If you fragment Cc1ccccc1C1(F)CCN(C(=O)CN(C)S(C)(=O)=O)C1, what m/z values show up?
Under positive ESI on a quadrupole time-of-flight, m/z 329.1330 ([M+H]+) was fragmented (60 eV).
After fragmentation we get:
strong (>30%): 91.055 [C7H7+] 128.062 [C10H8+] 131.086 [C10H11+] 152.009 160.112 [C11H14N+]
medium (5-30%): 78.985 [CH3O2S+] 115.054 [C9H7+] 116.062 [C9H8+] 122.027 [C3H8NO2S+] 127.055 129.068 [C10H9+] 130.065 [C9H8N+] 130.077 [C10H10+] 132.080 [C9H10N+] 141.070 [C11H9+] 142.078 [C11H10+] 143.082 144.082 [C7H11FNO+] 145.089 158.098
